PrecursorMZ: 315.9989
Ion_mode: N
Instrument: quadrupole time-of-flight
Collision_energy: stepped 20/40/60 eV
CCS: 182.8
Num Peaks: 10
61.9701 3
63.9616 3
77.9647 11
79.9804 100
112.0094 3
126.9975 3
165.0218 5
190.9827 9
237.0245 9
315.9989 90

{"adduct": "[M-H]-", "neutral_mass": "317.0059", "precursor_ion": "C11H11ClN3O2S2-", "fragments": "190.9827 C4H5N3O2S2-; 79.9804 H2NO2S-; 77.9647 NO2S-", "formula": "C11H12ClN3O2S2", "rdbe": "7", "groups": "sulfonamide, benzene ring, thiazole, aryl chloride", "smiles": "Cc1nc(NCc2ccccc2Cl)sc1S(N)(=O)=O"}
